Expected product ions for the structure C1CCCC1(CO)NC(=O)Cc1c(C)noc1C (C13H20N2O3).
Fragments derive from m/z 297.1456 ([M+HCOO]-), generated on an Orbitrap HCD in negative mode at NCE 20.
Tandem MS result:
Major [>30%]: m/z 44.9976 / 251.1386
Moderate [5-30%]: m/z 210.1123
Minor [<5%]: m/z 192.1017
